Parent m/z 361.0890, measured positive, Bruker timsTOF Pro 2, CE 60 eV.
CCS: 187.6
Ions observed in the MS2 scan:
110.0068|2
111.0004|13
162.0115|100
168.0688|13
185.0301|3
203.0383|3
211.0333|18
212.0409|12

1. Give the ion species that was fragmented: [M+H]+
2. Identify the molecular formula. C17H17ClN4OS
3. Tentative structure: Cc1nn(-c2ccccc2Cl)c2sc(C(=O)N3CCC(N)C3)cc12
